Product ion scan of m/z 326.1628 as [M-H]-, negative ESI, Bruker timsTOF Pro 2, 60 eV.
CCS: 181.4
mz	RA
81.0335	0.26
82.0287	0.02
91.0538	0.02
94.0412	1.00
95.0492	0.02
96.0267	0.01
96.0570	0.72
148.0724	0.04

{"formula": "C17H21N5O2", "smiles": "c1nnn(C)c1CC(=O)NC1CCN(Cc2ccc(C)cc2)C1=O"}
